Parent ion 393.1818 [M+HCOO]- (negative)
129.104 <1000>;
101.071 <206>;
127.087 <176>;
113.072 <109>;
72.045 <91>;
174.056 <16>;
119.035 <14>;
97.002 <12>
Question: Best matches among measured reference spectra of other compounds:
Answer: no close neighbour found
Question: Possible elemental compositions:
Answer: C13H26FN6O2P (-0.8 ppm), C14H28N4O4S (+1.4 ppm), C16H29ClN2O4 (+5.8 ppm); 40 CHNOPSFCl formulas within 10 ppm
Question: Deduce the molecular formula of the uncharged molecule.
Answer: C14H28N4O4S
Question: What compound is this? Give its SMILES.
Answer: CCNC(=O)CN(CC)C(=O)NCC1CCN(S(C)(=O)=O)CC1
Question: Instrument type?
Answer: Bruker timsTOF Pro 2
Question: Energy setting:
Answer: 60 eV
Question: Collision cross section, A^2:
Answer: 190.7
